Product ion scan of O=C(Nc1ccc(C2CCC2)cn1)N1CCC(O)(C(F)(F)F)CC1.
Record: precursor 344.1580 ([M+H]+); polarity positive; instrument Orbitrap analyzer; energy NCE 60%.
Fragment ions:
SHORT, up to 5%: [104.049 [C7H6N+]]
MEDIUM, 5 to 30%: [152.068 [C6H9F3N+] 122.060 170.079 [C6H11F3NO+] 132.062 [C6H8F2N+]]
TALL, over 30%: [147.055 [C8H7N2O+] 175.087 [C10H11N2O+]]
